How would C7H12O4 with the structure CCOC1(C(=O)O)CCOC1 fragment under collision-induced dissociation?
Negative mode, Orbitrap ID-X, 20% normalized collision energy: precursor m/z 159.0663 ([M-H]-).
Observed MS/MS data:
- MZ 41.0028 INT 52 C2HO-
- MZ 43.0185 INT 266 C2H3O-
- MZ 45.0341 INT 127 C2H5O-
- MZ 57.0341 INT 200 C3H5O-
- MZ 159.0660 INT 1000 C7H11O4-
